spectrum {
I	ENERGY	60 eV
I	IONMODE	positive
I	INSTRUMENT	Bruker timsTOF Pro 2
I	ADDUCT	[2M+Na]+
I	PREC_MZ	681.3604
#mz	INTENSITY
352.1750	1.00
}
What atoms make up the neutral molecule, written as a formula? C17H23N5O2. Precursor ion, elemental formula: C34H46N10NaO4+. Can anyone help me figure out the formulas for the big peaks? 352.1750 C17H23N5NaO2+.
